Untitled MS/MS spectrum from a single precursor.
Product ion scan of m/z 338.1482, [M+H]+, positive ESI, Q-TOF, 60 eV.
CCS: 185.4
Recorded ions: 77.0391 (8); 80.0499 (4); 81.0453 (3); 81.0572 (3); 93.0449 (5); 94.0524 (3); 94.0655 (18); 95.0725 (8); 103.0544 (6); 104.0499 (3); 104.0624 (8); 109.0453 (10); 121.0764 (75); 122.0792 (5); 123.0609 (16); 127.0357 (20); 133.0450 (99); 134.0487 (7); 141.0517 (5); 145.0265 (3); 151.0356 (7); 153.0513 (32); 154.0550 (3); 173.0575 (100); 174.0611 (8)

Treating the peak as [M+H]+ leaves a neutral of 338.1482 - 1.0073 = 337.1409 Da.
Formula: C17H18F3N3O, +2.2 ppm, RDBE 9 (one of 48 candidates at 10 ppm).
MS2 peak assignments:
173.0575 C9H8F3+, loss of C8H11N3O
153.0513 C9H7F2+, loss of C8H12FN3O
133.0450 C9H6F+, loss of C8H13F2N3O
127.0357 C7H5F2+, loss of C10H14FN3O
123.0609 C8H8F+, loss of C9H11F2N3O
121.0764 C7H9N2+, loss of C10H10F3NO
94.0655 C6H8N+, loss of C11H11F3N2O
Bond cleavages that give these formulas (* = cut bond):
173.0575 *Cc1ccc(C(F)(F)F)cc1C
121.0764 *C1CCCc2[nH]ncc21
We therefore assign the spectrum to Cc1cc(C(F)(F)F)ccc1CNC(=O)C1CCCc2[nH]ncc21, a compound of formula C17H18F3N3O.
